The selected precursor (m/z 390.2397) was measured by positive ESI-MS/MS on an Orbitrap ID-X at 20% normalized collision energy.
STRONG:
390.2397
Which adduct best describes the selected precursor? [M+H]+. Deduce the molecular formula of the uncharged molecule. C22H27N7.
